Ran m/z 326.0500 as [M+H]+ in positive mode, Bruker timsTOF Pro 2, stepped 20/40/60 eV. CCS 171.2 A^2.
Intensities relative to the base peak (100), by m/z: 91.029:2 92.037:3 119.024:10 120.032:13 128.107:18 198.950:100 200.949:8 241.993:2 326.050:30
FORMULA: C13H16BrN3O2
SMILES: O=C(Nc1cncc(Br)c1)N1CCOCC2(CC2)C1
